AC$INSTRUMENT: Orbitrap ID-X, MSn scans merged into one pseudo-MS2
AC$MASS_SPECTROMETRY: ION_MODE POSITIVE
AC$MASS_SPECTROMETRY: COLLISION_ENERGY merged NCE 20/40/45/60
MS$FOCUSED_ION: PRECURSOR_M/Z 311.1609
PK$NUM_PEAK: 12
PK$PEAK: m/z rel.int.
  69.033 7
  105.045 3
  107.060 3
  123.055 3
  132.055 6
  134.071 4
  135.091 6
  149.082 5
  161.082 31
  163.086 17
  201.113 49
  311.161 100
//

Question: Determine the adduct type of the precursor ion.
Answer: [M+H]+
Question: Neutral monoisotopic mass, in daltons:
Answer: 310.1542
Question: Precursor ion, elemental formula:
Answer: C16H19N6O+
Question: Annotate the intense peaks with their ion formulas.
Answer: 201.113 C11H13N4+; 163.086 C9H11N2O+; 161.082 C8H9N4+
Question: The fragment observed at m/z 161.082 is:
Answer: C8H9N4+
Question: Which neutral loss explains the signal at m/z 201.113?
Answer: C5H6N2O
Question: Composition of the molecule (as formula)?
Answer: C16H18N6O
Question: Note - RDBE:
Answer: 11
Question: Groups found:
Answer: pyrimidine
Question: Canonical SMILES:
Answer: Cc1ccc(=O)n(CC2CN(c3ncnc4cc(C)[nH]c34)C2)n1
